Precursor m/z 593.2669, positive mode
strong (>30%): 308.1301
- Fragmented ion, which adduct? [2M+Na]+
- Exact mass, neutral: 285.1399
- Neutral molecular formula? C14H23NO3S
- Write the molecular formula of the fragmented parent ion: C28H46N2NaO6S2+
- Determine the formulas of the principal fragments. 308.1301 C14H23NNaO3S+
- Instrument: Bruker timsTOF Pro 2
- CE: 40 eV
- Collision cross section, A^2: 232.4
